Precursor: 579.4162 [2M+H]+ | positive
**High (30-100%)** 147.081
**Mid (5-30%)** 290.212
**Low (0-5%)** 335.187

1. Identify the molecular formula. C18H27NO2
2. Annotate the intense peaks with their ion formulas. 290.212 C18H28NO2+; 147.081 C10H11O+
3. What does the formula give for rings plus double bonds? 6
4. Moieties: amide; benzene ring
5. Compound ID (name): 2,4,6-trimethyl-N-[2-(2-methyloxan-4-yl)ethyl]benzamide
6. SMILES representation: Cc1cc(C)c(C(=O)NCCC2CCOC(C)C2)c(C)c1
7. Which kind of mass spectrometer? Bruker timsTOF Pro 2
8. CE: 40 eV
9. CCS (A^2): 252.4
